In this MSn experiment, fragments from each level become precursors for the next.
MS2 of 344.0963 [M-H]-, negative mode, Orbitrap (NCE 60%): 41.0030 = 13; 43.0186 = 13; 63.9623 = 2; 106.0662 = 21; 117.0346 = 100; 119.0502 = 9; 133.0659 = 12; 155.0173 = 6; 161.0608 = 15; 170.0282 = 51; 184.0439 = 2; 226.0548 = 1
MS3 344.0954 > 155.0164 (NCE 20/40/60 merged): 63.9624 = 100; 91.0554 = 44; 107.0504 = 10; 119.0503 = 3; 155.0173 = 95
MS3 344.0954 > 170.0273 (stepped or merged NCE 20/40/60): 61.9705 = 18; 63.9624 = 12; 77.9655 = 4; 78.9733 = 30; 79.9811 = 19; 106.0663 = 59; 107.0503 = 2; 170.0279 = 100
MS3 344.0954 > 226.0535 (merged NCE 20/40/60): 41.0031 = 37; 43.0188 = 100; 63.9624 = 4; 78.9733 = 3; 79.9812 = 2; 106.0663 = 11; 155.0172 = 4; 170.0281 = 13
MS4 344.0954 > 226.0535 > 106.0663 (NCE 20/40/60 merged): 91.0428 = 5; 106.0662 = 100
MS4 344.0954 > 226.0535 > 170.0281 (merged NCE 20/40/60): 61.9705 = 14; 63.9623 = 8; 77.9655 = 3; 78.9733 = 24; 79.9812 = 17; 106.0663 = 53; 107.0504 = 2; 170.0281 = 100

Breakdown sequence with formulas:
C18H18NO4S- -(C11H11NO2)-> C7H7O2S-
C18H18NO4S- -(C11H10O2)-> C7H8NO2S-
C18H18NO4S- -(C8H6O)-> C10H12NO3S- -(C3H4O)-> C7H8NO2S-
1. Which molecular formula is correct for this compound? C18H19NO4S
2. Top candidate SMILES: Cc1cccc(S(=O)(=O)NCCC(O)c2cc3ccccc3o2)c1
